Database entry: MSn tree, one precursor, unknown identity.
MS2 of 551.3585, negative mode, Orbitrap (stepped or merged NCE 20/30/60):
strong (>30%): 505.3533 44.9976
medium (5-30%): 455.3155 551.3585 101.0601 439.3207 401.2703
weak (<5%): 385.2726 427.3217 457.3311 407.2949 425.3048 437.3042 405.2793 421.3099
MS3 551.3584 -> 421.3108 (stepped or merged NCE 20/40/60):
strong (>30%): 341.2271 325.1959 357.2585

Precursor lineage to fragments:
C31H51O8- -(C2H10O6)-> C29H41O2-
Question: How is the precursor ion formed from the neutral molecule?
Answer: [M+HCOO]-
Question: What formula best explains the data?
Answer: C30H50O6
Question: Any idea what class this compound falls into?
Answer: Lipids and lipid-like molecules / Prenol lipids
Question: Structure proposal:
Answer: CC1(C)CC2C3=CCC4C5(C)CCC(O)C(C)(CO)C5CCC4(C)C3(C)CC(O)C2(CO)C(O)C1O
